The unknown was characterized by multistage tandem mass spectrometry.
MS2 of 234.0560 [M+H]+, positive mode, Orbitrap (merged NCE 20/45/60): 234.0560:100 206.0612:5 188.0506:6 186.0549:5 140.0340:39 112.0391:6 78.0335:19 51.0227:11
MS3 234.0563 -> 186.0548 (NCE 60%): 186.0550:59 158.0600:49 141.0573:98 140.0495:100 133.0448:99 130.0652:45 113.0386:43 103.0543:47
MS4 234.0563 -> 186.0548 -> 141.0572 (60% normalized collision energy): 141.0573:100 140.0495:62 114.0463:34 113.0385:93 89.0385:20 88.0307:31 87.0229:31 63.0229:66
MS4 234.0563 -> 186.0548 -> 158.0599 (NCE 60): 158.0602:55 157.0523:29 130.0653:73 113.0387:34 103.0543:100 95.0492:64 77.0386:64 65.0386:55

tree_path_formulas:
C12H9FNO3+ -(CHFO)-> C11H8NO2+ -(CHO2)-> C10H7N+
C12H9FNO3+ -(CHFO)-> C11H8NO2+ -(CO)-> C10H8NO+
Write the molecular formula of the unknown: C12H8FNO3. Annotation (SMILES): O=C(O)c1ccc(Oc2ccccc2F)nc1.
